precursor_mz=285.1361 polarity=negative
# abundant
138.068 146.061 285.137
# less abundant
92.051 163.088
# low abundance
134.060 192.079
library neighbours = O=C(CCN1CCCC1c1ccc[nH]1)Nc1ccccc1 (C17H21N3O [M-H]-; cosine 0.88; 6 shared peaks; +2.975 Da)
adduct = [M-H]-
candidate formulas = C15H18N4O2 (+1.4 ppm), C13H23N2O3P (-4.4 ppm), C9H20F2N4O4 (-6.6 ppm), C10H24FN2O4P (-8.4 ppm); 24 CHNOPSFCl formulas within 10 ppm
formula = C15H18N4O2
smiles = CC(C(=O)NCCC(=O)Nc1ccccc1)n1cccn1
instrument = Bruker timsTOF Pro 2
collision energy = 20 eV
ccs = 168.7
